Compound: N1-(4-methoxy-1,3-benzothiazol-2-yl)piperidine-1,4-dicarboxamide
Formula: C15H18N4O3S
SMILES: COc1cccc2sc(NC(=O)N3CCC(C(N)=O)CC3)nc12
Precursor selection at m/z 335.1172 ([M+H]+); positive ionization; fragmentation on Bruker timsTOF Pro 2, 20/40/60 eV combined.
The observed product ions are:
above 30% of base peak: 191.999, 207.024. 5-30%: 112.076, 129.103. below 5%: 84.081, 136.010, 164.005.
